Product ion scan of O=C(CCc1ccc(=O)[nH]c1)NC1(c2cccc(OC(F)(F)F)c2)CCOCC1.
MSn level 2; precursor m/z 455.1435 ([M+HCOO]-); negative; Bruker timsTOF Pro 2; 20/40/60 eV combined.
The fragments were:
84.9911,83 "CF3O-" | 122.0611,54 "C7H8NO-"
147.0560,40 "C8H7N2O-" | 175.0374,20
175.0769,23 "C11H11O2-" | 302.1022,45
323.1415,49 | 409.1396,999 "C20H20F3N2O4-"
Collision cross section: 194.0
